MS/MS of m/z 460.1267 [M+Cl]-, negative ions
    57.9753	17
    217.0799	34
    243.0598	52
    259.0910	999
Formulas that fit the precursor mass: C23H24FN3O2S (-0.1 ppm), C12H29F2N5O5S2 (-1.2 ppm), C15H28N3O9P (+2.3 ppm), C11H29Cl2N7O6 (+3.9 ppm); 85 CHNOPSFCl formulas within 5 ppm. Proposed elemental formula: C23H24FN3O2S. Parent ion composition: C23H24ClFN3O2S-. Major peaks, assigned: 259.0910 C14H15N2OS-; 243.0598 C13H11N2OS-. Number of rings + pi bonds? 13. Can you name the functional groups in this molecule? amide, ketone, nitrile, thioether, benzene ring, pyridine, aryl fluoride. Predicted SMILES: CCc1c(C#N)c(SCCC(=O)Nc2ccc(F)cc2)nc2c1C(=O)CC(C)(C)C2. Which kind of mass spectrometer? Orbitrap ID-X. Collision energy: NCE 60%.
